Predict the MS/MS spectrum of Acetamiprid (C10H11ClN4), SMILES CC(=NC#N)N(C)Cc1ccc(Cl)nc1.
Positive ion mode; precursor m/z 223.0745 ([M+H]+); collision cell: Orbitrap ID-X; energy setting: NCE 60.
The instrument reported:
Product m/z|rel_int
56.049|391
63.023|25
72.984|37
81.033|75
90.034|286
91.042|61
98.999|255
108.044|27
126.010|999
144.021|63
